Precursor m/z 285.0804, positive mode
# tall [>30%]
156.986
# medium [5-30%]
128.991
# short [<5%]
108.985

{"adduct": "[M+H]+", "candidate_formulas": "C13H14ClFN2O2 (+1.2 ppm), C15H18Cl2O (-1.2 ppm), C8H15Cl2FN6 (+4.2 ppm), C7H17N4O4PS (+8.1 ppm); 38 CHNOPSFCl formulas within 10 ppm", "formula": "C13H14ClFN2O2", "precursor_ion": "C13H15ClFN2O2+", "smiles": "CC1CN(C(=O)c2ccc(Cl)cc2F)CC1C(N)=O", "instrument": "Bruker timsTOF Pro 2", "collision_energy": "40 eV", "ccs": "159.7"}
